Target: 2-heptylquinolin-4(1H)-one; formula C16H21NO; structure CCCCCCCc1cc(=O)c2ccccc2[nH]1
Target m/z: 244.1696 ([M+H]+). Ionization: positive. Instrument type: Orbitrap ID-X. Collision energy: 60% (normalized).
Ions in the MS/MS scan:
{{130.065, 0.023} = C9H8N+, {158.060, 0.021} = C10H8NO+, {159.068, 1.000} = C10H9NO+, {160.076, 0.029} = C10H10NO+, {172.076, 0.282} = C11H10NO+, {173.084, 0.033} = C11H11NO+, {244.170, 0.212} = C16H22NO+}
